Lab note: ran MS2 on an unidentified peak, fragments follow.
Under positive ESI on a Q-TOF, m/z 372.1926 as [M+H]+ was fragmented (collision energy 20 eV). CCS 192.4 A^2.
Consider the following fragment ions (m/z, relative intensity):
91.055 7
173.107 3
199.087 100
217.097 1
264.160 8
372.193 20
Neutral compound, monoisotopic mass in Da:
371.1845
Lost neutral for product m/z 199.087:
C8H15NO3
Chemical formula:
C20H25N3O4
Double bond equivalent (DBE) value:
10
Give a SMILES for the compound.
Cc1c(C(=O)N(CCC(=O)O)C2CCOCC2)cnn1Cc1ccccc1
